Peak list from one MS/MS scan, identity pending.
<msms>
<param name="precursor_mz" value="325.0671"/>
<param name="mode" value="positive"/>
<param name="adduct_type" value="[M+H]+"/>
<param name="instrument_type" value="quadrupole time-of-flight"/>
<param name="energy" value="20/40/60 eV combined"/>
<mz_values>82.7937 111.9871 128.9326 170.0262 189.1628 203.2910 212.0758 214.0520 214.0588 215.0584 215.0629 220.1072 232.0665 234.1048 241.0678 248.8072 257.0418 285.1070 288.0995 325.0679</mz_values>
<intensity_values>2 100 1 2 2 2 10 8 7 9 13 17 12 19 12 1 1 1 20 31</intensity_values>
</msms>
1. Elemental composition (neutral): C14H16N2O3S2
2. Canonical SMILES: c1(S(=O)(=O)CC)ccccc1N(CC)C(=O)c1cscn1
